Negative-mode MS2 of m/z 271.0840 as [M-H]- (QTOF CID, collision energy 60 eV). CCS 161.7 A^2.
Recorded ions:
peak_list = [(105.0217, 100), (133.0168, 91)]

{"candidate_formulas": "C13H12N4O3 (+1.2 ppm), C11H17N2O4P (-4.8 ppm), C8H21ClN4S2 (+6.1 ppm), C13H12F4N2 (-8.8 ppm), C8H18FN2O5P (-9.0 ppm); 29 CHNOPSFCl formulas within 10 ppm", "formula": "C13H12N4O3", "smiles": "C(#N)c1ccc(OCC(=O)Nc2cc[nH]n2)c(OC)c1"}
